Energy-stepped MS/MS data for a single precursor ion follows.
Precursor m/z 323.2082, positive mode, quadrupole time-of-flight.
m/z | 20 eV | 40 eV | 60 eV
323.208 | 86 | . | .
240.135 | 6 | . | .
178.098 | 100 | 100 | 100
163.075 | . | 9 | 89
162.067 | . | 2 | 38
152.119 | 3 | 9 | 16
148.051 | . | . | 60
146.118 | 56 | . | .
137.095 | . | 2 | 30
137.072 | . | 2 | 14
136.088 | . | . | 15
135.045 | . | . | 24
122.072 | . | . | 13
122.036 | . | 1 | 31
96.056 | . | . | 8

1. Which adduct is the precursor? [M+H]+
2. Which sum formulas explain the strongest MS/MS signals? 178.098 C9H12N3O+; 162.067 C8H8N3O+; 152.119 C8H14N3+; 146.118 C7H16NO2+; 137.072 C7H9N2O+; 136.088 C7H10N3+; 135.045 C8H7O2+; 122.036 C5H4N3O+
3. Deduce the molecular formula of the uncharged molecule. C16H26N4O3
4. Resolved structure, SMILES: CC(C)(C)c1ncc(NC(=O)NCC2(CCO)CCOC2)cn1
